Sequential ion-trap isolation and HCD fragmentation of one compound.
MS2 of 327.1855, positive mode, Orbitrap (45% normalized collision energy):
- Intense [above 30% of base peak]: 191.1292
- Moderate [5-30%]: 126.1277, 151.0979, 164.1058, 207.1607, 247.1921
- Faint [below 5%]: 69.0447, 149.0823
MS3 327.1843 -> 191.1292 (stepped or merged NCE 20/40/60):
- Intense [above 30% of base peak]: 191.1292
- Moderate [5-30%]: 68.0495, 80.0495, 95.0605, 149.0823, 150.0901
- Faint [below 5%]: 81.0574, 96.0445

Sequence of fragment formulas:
C15H27N4O2S+ -(C5H12O2S)-> C10H15N4+
Q: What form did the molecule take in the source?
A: [M+H]+
Q: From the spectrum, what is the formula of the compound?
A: C15H26N4O2S
Q: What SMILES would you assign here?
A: C=CCn1c(CS(C)(=O)=O)nnc1N1CCC(C(C)(C)C)C1
